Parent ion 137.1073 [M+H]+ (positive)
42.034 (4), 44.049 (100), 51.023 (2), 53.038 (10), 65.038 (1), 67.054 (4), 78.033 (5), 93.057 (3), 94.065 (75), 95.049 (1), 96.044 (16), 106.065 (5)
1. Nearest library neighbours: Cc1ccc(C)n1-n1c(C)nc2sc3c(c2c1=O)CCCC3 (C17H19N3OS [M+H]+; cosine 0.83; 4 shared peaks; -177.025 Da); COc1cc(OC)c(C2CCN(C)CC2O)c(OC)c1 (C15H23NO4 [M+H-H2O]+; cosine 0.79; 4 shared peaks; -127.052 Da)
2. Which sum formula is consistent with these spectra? C8H12N2
3. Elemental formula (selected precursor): C8H13N2+
4. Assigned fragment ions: 106.065 C7H8N+; 94.065 C6H8N+; 78.033 C5H4N+; 44.049 C2H6N+; 42.034 C2H4N+
5. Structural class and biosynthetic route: Alkaloids; Nicotinic acid alkaloids; Pyridine alkaloids
6. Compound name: betahistine
7. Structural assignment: CNCCc1ccccn1
8. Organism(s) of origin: Caenorhabditis elegans
9. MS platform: Orbitrap ID-X
10. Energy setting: NCE 60
